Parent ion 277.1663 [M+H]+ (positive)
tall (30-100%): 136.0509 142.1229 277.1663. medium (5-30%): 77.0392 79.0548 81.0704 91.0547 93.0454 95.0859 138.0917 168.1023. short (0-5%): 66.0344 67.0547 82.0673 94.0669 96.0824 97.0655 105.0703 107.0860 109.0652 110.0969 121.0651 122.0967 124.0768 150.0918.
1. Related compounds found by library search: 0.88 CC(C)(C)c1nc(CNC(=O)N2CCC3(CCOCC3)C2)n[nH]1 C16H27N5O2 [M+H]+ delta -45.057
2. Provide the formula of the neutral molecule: C14H20N4O2
3. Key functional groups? urea; pyrrolidine; pyrimidine
4. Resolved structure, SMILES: O=C(NCc1ncccn1)N1CCC2(CCOCC2)C1
5. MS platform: Bruker timsTOF Pro 2
6. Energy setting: 20/40/60 eV combined
7. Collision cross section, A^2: 167.4
